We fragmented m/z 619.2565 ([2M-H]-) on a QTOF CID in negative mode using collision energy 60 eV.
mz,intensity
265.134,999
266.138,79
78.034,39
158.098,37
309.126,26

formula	C18H18N2O3
fragments	265.134 C17H17N2O-
rdbe	11
smiles	Cc1cc(-c2noc(CC(O)Cc3ccccc3)n2)ccc1O
